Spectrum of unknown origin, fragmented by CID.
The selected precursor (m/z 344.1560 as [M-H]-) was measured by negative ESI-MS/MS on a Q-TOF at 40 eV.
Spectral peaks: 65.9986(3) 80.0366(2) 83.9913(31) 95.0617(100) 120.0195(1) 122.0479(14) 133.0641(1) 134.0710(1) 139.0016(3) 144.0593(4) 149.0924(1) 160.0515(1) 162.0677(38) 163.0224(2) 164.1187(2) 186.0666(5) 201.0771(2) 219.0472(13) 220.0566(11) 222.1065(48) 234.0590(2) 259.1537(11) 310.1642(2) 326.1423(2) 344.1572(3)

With [M-H]- as the ion type, we get M = 344.1560 + 1.0073 = 345.1633.
Accurate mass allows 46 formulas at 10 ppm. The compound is C17H23N5OS (+2.7 ppm, 9 rings plus double bonds).
Diagnostic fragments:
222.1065 C11H16N3S-, loss of C6H6N2O
220.0566 C10H10N3OS-, loss of C7H12N2
219.0472 C10H9N3OS-, loss of C7H13N2
162.0677 C8H8N3O-, loss of C9H14N2S
95.0617 C5H7N2-, loss of C12H15N3OS
83.9913 C3H2NS-, loss of C14H20N4O
Fragment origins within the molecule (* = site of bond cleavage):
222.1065 *N(Cc1nccs1)C1CC12CCNCC2
95.0617 *c1cc(CC)[nH]n1
83.9913 *c1nccs1
Hit: N-{6-azaspiro[2.5]octan-1-yl}-5-ethyl-N-[(1,3-thiazol-2-yl)methyl]-1H-pyrazole-3-carboxamide, C17H23N5OS, CCc1cc(C(=O)N(Cc2nccs2)C2CC23CCNCC3)n[nH]1
